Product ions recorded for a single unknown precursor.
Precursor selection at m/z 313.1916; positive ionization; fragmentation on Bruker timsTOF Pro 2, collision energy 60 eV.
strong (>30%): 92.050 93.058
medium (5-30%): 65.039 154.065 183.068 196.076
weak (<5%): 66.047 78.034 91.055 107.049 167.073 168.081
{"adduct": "[M+H]+", "neutral_mass": "312.1838", "precursor_ion": "C19H25N2O2+", "diagnostic_ions": "91.055 = benzyl/tropylium", "formula": "C19H24N2O2", "groups": "alcohol, secondary amine, benzene ring, pyridine", "smiles": "C(Oc1cccc(C(C)NCC2(O)CCC2)c1)c1ccccn1", "name": "1-{[(1-{3-[(pyridin-2-yl)methoxy]phenyl}ethyl)amino]methyl}cyclobutan-1-ol"}
